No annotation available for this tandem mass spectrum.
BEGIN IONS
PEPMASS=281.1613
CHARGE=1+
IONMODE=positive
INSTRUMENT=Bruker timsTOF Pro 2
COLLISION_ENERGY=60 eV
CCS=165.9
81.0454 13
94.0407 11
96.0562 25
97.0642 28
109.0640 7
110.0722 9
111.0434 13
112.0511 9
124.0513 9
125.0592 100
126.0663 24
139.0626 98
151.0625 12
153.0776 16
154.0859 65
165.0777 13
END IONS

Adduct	[M+H]+
Neutral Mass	280.1535
Precursor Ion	C13H21N4O3+
Fragments	153.0776 C6H9N4O+, 111.0434 C6H7O2+, 97.0642 C6H9O+, 96.0562 C4H6N3+, 81.0454 C4H5N2+
Formula	C13H20N4O3
Rdbe	6
Groups	amide, methoxy, aniline nitrogen, pyrimidine
Smiles	CN(C)c1ncnc(OC)c1NC(=O)C1CCOCC1
